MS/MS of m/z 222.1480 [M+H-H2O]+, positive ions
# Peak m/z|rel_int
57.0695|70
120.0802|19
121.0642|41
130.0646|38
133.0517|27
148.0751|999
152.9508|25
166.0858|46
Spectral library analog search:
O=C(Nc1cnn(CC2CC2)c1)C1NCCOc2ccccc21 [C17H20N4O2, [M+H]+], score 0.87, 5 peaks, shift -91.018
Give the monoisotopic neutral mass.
239.1521
Which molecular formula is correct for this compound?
C13H21NO3
Which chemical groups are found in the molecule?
phenol, alcohol, secondary amine, benzene ring
Which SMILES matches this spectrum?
CC(C)(C)NCC(O)c1ccc(O)c(CO)c1
Substance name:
Salbutamol
MS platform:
Orbitrap ID-X
Collision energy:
30% (normalized)
